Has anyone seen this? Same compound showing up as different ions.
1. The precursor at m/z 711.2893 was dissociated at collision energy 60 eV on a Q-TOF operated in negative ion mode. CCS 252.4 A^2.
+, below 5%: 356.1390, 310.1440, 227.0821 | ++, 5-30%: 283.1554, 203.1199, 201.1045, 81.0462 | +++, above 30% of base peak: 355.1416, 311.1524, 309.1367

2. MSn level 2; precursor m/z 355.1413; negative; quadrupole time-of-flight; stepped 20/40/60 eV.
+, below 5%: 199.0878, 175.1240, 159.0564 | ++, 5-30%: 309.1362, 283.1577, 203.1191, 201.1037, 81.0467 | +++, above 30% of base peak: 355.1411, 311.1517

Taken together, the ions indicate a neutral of 356.1483 from 711.2893 as [2M-H]-; 356.1486 from 355.1413 as [M-H]-.
Write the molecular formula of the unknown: C18H20N4O4
Annotate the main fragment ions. from the [2M-H]- precursor, 355.1416 C18H19N4O4-; 311.1524 C17H19N4O2-; 309.1367 C17H17N4O2-; 203.1199 C12H15N2O-; 81.0462 C4H5N2-
Output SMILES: Cn1cc(C(=O)Nc2cccc(C(=O)N3CCCCC3C(=O)O)c2)cn1
